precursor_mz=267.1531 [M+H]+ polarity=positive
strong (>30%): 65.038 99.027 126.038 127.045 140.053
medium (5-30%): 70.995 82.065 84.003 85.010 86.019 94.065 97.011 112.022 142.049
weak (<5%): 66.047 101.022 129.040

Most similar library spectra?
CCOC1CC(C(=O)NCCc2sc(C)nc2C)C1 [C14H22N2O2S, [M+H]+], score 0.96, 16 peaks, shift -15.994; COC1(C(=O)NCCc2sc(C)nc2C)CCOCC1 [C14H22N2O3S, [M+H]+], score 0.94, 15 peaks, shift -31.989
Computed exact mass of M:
266.1453
State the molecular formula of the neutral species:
C14H22N2OS
Structure, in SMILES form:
C(CNC(=O)C1CC(C)(C)C1)c1sc(C)nc1C
Instrument:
Bruker timsTOF Pro 2
Energy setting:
60 eV
CCS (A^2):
164.4
